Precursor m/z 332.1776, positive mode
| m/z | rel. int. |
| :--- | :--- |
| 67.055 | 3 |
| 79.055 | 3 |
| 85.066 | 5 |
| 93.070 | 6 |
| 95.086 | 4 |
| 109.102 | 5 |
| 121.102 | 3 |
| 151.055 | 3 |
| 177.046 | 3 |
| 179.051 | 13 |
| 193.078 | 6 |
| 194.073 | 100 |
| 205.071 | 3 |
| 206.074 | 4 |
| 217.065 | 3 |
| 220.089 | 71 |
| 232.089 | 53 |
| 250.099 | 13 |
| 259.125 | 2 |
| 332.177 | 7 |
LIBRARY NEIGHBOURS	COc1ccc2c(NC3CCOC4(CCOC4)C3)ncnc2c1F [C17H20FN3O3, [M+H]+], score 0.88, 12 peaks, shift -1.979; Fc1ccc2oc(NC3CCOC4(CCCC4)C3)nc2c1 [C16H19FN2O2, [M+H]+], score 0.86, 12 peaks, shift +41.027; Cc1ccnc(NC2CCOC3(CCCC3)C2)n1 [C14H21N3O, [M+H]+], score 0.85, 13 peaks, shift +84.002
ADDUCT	[M+H]+
CANDIDATE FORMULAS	C18H22FN3O2 (+2.2 ppm), C8H20F3N9O2 (+3.4 ppm), C15H26ClF4N (+4.0 ppm), C13H25N5O3S (+7.6 ppm), C9H26ClN7O4 (-9.5 ppm); 36 CHNOPSFCl formulas within 10 ppm
FORMULA	C18H22FN3O2
FRAGMENTS	250.099 C12H13FN3O2+; 232.089 C12H11FN3O+; 220.089 C11H11FN3O+; 194.073 C9H9FN3O+; 109.102 C8H13+
SMILES	COc1ccc2c(NC3CCOC4(CCCC4)C3)ncnc2c1F
INSTRUMENT	Bruker timsTOF Pro 2
COLLISION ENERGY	40 eV
CCS	181.4
